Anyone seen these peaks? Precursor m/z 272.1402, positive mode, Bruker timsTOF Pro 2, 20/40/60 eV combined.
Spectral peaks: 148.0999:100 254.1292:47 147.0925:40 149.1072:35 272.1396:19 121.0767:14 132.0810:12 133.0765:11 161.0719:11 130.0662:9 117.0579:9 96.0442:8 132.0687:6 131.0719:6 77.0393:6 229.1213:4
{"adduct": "[M+H]+", "formula": "C15H17N3O2", "groups": "amide, aniline nitrogen, benzene ring", "smiles": "Cc1cc(CC(=O)Nc2ccc3c(c2)CCCN3)no1"}
